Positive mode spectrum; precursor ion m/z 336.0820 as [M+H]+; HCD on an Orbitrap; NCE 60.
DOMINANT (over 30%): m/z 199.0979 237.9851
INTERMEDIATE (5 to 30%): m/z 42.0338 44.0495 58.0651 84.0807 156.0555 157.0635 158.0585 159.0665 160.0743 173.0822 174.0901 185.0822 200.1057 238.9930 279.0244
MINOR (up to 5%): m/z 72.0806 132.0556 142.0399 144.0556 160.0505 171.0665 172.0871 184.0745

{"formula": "C14H18BrN5", "smiles": "N1(C)CCN(c2ncnc3c2c(Br)cn3C2CC2)CC1"}
